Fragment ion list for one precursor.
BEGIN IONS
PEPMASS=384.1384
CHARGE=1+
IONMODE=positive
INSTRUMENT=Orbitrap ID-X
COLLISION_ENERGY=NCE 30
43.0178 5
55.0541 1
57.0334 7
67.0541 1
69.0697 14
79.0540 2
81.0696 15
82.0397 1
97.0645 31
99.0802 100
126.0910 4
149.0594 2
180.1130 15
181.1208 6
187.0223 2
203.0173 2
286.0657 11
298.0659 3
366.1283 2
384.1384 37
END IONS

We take [M+H]+, so the intact neutral weighs 384.1384 - 1.0073 = 383.1311 Da.
Taking C17H22FN3O4S from the 61 candidates at 5 ppm (-1.0 ppm error, RDBE 8).
Major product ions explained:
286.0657 C11H13FN3O3S+, loss of C6H10O
181.1208 C9H15N3O+, loss of C8H8FO3S
180.1130 C9H14N3O+, loss of C8H9FO3S
99.0802 C6H11O+, loss of C11H12FN3O3S
97.0645 C6H9O+, loss of C11H14FN3O3S
81.0696 C6H9+, loss of C11H14FN3O4S
69.0697 C5H9+, loss of C12H14FN3O4S
57.0334 C3H5O+, loss of C14H18FN3O3S
43.0178 C2H3O+, loss of C15H20FN3O3S
Fragment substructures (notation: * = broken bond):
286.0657 *n1cc(NS(=O)(=O)c2ccc(OCC)c(F)c2)cn1
181.1208 *Nc1cnn(CC2CCOCC2)c1
180.1130 *Nc1cnn(CC2CCOCC2)c1
99.0802 *CC1CCOCC1
Record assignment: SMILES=CCOc1ccc(S(=O)(=O)Nc2cnn(CC3CCOCC3)c2)cc1F; formula=C17H22FN3O4S
